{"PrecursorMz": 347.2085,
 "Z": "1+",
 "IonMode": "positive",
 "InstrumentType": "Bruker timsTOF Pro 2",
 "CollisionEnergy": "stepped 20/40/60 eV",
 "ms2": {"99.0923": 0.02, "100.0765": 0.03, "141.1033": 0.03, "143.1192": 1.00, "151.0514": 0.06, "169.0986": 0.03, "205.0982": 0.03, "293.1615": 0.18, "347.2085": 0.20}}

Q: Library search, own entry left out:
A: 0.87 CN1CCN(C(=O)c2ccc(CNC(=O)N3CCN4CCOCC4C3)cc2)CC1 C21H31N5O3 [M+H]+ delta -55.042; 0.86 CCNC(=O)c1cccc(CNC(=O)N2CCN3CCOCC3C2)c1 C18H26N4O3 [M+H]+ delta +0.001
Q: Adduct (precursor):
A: [M+H]+
Q: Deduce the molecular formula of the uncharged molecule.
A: C18H26N4O3
Q: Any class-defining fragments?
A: 100.0765 = methylene-morpholinium
Q: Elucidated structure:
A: O=C(NCc1ccnc(OCC2CC2)c1)N1CCN2CCOCC2C1
Q: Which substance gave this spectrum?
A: N-{[2-(cyclopropylmethoxy)pyridin-4-yl]methyl}-octahydropyrazino[2,1-c][1,4]oxazine-8-carboxamide
